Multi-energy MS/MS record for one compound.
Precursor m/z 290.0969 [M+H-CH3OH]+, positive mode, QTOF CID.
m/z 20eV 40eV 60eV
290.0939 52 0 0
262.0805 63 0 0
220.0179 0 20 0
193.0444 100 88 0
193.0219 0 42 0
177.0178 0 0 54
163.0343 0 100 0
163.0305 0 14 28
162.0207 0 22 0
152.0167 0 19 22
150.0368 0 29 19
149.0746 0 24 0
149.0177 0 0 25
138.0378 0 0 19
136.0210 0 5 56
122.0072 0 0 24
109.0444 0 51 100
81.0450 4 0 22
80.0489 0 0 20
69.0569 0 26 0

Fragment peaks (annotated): 262.0805 C13H14N2O2S+, 220.0179 C9H6N3O2S+, 193.0444 C9H9N2OS+, 163.0343 C8H7N2S+, 149.0177 C7H5N2S+, 80.0489 C5H6N+, 69.0569 C4H7N+
What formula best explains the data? C15H19N3O3S
Deduced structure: COCc1nc(OC)c2c(C)c(C(=O)N3CCCC3)sc2n1
So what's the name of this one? 1-[4-methoxy-2-(methoxymethyl)-5-methylthieno[2,3-d]pyrimidine-6-carbonyl]pyrrolidine
